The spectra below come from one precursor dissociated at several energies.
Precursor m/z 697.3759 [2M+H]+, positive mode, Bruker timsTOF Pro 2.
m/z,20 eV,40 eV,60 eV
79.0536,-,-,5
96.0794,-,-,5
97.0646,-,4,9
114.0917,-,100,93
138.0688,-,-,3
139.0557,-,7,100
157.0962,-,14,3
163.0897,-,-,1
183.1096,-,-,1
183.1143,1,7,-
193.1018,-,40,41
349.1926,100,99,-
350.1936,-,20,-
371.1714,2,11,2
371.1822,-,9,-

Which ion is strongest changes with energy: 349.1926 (C19H26FN2O3+) at the low end, 139.0557 (C8H8FO+) at the high end.
FRAGMENTS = 349.1926 C19H26FN2O3+; 193.1018 C12H14FO+; 157.0962 C7H13N2O2+; 139.0557 C8H8FO+; 114.0917 C6H12NO+
FORMULA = C19H25FN2O3
SMILES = CC(NC(=O)NC1CC2CCC1O2)c1ccc(OCC2CC2)c(F)c1
